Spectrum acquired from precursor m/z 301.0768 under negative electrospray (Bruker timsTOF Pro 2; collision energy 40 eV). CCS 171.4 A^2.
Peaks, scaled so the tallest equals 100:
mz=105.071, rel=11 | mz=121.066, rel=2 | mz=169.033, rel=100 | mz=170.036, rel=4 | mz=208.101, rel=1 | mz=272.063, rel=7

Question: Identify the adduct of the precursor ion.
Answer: [M-H]-
Question: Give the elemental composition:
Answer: C14H14N4O2S
Question: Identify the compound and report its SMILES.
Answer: CCc1ccc(S(=O)(=O)Nc2ccc3[nH]nnc3c2)cc1
